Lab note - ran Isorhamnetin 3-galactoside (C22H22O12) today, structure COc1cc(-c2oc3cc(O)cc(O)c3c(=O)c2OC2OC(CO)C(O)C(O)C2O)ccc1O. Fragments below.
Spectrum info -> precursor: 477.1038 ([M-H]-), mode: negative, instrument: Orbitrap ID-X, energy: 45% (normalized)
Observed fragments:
• 314.0413/1000
• 271.0231/458
• 285.0387/442
• 243.0285/361
• 257.0442/174
• 286.0466/155
• 299.0177/116
• 315.0491/101
• 300.0255/56
